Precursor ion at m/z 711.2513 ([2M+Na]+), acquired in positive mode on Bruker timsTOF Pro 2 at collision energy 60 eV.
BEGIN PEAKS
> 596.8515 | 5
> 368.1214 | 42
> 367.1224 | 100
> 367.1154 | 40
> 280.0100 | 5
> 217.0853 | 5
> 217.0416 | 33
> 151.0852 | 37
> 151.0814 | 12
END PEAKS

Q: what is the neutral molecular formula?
C17H20N4O2S
Which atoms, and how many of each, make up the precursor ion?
C34H40N8NaO4S2+
Formula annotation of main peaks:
151.0852 C6H12N2NaO+
Structure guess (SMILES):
Cc1cc(-c2ncccc2NC(=O)NC2C(=O)NCCC2C)cs1
